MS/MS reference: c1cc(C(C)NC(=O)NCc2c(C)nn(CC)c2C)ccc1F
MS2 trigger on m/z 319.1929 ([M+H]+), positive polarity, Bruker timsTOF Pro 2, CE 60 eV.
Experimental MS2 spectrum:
68.0496, 10 / 82.0648, 4 / 95.0605, 5 / 97.0761, 13 / 103.0544, 8 / 108.0687, 4 / 109.0763, 100 / 123.0916, 4 / 125.1080, 12 / 137.1081, 25 / 152.0828, 5 / 180.1133, 8
Collision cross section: 175.2
